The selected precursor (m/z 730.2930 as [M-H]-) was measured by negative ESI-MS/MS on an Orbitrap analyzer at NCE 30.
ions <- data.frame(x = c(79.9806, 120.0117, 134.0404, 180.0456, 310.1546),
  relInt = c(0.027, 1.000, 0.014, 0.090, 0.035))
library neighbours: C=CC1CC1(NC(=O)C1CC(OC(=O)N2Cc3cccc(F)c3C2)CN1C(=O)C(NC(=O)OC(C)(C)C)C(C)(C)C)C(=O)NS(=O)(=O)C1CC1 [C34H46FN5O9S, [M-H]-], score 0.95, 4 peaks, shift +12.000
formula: C35H46FN5O9S
name: Danoprevir
smiles: CC(C)(C)OC(=O)NC1CCCCCC=CC2CC2(C(=O)NS(=O)(=O)C2CC2)NC(=O)C2CC(OC(=O)N3Cc4cccc(F)c4C3)CN2C1=O
